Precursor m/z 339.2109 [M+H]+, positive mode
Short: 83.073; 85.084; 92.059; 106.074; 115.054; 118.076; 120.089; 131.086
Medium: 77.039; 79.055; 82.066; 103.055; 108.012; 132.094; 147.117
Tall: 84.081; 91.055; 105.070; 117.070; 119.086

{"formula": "C18H30N2O2S", "diagnostic_ions": "91.055 = benzyl/tropylium; 84.081 = tetrahydropyridinium (piperidine type); 77.039 = phenyl", "smiles": "CC(C)c1ccc(CCN(C)C2CCN(S(C)(=O)=O)CC2)cc1", "instrument": "Bruker timsTOF Pro 2", "collision_energy": "60 eV", "ccs": "181.7"}
